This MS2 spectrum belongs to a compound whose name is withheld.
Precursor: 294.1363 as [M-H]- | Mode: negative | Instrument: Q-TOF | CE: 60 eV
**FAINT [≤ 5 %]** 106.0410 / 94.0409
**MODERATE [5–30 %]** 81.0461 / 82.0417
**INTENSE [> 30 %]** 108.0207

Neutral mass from [M-H]-: 294.1363 + 1.0073 = 295.1436 Da.
Accurate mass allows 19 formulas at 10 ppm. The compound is C16H17N5O (+0.9 ppm, 11 rings plus double bonds).
Can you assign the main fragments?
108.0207 C4H2N3O-, loss of C12H14N2
82.0417 C3H4N3-, loss of C13H12N2O
81.0461 C4H5N2-, loss of C12H11N3O
Final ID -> Cc1cc(C(=O)Nc2ccnn2CCc2ccccc2)[nH]n1 | C16H17N5O
